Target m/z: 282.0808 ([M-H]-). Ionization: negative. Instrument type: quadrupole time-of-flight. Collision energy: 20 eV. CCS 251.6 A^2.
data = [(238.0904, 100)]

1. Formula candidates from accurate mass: C13H17NO4S (+0.9 ppm), C6H12ClF2N9 (+3.0 ppm), C15H19Cl2N (-4.9 ppm); 28 CHNOPSFCl formulas within 10 ppm
2. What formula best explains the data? C13H17NO4S
3. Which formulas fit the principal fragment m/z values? 238.0904 C12H16NO2S-
4. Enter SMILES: CCN(CC1CCCO1)C(=O)c1ccc(C(=O)O)s1
